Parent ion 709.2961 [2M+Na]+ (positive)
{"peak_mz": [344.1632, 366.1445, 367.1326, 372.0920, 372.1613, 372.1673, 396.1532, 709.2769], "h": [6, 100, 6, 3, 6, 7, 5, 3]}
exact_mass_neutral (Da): 343.1532
Give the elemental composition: C18H21N3O4
What's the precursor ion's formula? C36H42N6NaO8+
Instrument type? Bruker timsTOF Pro 2
Collision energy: 20 eV
CCS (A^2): 273.6
